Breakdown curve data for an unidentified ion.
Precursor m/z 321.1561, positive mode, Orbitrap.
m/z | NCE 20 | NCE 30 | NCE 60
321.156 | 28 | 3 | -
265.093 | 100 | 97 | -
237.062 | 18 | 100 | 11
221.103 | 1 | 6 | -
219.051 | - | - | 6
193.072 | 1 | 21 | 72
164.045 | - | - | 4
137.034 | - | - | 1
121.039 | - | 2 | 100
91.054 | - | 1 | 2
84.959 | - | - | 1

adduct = [M+H]+
fragments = 265.093 C11H13N4O4+; 237.062 C9H9N4O4+; 193.072 C8H9N4O2+
formula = C15H20N4O4
smiles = CCOc1ccc(-c2noc(CNC(=O)OC(C)(C)C)n2)cn1
